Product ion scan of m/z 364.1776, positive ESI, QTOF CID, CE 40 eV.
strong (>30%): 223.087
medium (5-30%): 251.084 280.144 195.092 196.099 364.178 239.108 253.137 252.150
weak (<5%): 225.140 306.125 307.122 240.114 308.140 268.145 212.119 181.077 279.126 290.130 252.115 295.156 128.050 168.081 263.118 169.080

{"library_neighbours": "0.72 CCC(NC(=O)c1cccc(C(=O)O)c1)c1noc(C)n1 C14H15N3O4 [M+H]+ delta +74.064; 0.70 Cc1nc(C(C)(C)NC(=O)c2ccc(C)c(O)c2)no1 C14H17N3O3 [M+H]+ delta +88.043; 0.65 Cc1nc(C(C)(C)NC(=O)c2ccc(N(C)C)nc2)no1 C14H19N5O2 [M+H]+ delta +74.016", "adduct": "[M+H]+", "candidate_formulas": "C20H21N5O2 (+2.2 ppm), C15H27FN3O4P (-5.5 ppm), C9H27ClFN9OS (-7.9 ppm), C12H28F3N5S2 (-9.6 ppm); 56 CHNOPSFCl formulas within 10 ppm", "formula": "C20H21N5O2", "precursor_ion": "C20H22N5O2+", "fragments": "307.122 C17H15N4O2+; 280.144 C17H18N3O+; 253.137 C16H17N2O+; 252.150 C16H18N3+; 240.114 C14H14N3O+; 223.087 C14H11N2O+; 196.099 C13H12N2+; 195.092 C13H11N2+", "smiles": "Cc1noc(C2CCN(c3cc(C(=O)NC4CC4)c4ccccc4n3)C2)n1"}
